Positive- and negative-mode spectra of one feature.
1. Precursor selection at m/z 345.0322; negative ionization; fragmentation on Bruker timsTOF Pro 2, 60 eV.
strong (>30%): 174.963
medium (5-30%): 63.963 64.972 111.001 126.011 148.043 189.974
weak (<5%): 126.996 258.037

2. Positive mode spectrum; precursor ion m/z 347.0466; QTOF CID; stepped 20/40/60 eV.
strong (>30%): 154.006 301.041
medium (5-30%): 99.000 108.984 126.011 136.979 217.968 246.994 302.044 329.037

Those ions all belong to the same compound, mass 346.0395 from 345.0322 as [M-H]-; 346.0393 from 347.0466 as [M+H]+.
{"formula": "C13H15ClN2O5S", "fragments": "from the [M-H]- precursor, 189.974 C6H5ClNO2S-, 174.963 C6H4ClO2S-, 148.043 C5H10NO2S-, 126.011 C6H5ClN-, 111.001 C6H4Cl-", "smiles": "NC(=O)c1cc(Cl)cc(S(=O)(=O)N2CCCC(C(=O)O)C2)c1"}
